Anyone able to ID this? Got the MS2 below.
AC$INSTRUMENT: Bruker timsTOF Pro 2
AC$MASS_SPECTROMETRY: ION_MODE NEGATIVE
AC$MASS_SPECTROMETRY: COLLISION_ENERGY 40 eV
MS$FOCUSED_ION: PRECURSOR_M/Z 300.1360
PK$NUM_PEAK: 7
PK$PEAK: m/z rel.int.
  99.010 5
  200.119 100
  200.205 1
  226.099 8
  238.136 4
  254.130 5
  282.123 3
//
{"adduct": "[M-H]-", "formula": "C16H19N3O3", "smiles": "Cc1cc(C)c(-c2cc(NC(=O)CCC(=O)O)[nH]n2)cc1C"}
